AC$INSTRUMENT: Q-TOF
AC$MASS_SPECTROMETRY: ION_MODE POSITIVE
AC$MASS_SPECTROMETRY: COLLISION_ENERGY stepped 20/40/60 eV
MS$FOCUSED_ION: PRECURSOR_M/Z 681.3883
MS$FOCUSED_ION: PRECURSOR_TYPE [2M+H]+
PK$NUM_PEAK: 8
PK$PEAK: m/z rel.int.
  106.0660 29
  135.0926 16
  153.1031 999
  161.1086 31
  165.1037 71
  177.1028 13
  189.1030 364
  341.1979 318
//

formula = C19H24N4O2
groups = lactam, secondary amine, benzene ring, pyrazole
smiles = Cn1cc(C2OCCC2CNC2CCN(c3ccccc3)C2=O)cn1
